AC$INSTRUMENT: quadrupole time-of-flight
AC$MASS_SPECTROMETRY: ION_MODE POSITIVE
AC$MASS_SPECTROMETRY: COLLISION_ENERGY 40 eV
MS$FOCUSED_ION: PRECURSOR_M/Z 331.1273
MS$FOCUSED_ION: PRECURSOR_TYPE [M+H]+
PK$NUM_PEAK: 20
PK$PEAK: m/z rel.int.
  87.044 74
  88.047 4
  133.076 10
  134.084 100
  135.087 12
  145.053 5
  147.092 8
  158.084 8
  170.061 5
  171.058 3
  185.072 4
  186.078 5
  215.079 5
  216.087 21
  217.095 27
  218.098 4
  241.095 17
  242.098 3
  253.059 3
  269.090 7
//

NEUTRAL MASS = 330.1191
FRAGMENTS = 217.095 C10H12F3N2+, 134.084 C8H10N2+, 87.044 C4H7O2+
FORMULA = C15H17F3N2O3
RDBE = 7
GROUPS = amide, aniline nitrogen, benzene ring, trifluoromethyl
SMILES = O=C(C1COCCO1)N1CCN(CC(F)(F)F)c2ccccc21
